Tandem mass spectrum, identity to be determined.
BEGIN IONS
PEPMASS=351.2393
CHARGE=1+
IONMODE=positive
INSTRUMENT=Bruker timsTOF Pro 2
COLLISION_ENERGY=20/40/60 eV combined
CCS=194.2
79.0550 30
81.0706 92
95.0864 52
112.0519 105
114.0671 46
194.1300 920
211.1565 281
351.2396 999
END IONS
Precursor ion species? [M+H]+. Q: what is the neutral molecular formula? C18H30N4O3. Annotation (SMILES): C1COCCC1CCC(=O)NC1CCCCC1Cc1n[nH]c(=O)n1C.
